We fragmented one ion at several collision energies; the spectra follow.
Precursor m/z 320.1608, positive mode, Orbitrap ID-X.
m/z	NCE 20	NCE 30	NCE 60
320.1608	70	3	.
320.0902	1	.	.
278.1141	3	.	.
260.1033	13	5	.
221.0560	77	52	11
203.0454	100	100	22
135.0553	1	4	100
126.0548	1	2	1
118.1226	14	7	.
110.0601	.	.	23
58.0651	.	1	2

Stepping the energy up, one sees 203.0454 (C10H7N2O3+) lose its lead to 135.0553 (C7H7N2O+).
- By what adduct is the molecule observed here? [M+H]+
- Main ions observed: 260.1033 C13H14N3O3+; 203.0454 C10H7N2O3+; 135.0553 C7H7N2O+; 118.1226 C6H16NO+; 110.0601 C6H8NO+
- Candidate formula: C16H21N3O4
- Structure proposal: Cc1ccn2c(=O)c(C(=O)NCCCOC(C)C)c(O)nc2c1
